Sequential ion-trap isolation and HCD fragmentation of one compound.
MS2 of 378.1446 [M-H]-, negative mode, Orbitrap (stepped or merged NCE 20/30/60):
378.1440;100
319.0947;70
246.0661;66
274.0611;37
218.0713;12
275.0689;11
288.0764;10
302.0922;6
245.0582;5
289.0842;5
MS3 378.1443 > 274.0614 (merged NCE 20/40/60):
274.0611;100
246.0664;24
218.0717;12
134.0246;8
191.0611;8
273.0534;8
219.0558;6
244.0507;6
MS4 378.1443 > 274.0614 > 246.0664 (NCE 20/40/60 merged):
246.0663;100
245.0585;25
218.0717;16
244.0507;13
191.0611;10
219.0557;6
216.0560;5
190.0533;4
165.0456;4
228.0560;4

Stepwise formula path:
C21H20N3O4- -(C5H12O2)-> C16H8N3O2- -(CO)-> C15H8N3O-
1. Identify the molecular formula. C21H21N3O4
2. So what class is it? Diazanaphthalenes / Benzodiazines
3. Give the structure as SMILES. C#Cc1cccc(Nc2ncnc3cc(OCCOC)c(OCCO)cc23)c1
